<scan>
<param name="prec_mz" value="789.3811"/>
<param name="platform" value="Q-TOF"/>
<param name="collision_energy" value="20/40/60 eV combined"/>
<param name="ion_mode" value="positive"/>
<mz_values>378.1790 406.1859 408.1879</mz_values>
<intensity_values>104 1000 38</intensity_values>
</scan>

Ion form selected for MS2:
[2M+Na]+
Top-ranked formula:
C20H25N5O3
Proposed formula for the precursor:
C40H50N10NaO6+
Peak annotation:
406.1859 C20H25N5NaO3+
Resolved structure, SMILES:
C=C(C)CCC(=O)N1CCOCC1CNC(=O)c1ccccc1-n1ccnn1
What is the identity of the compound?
N-{[4-(4-methylpent-4-enoyl)morpholin-3-yl]methyl}-2-(1H-1,2,3-triazol-1-yl)benzamide
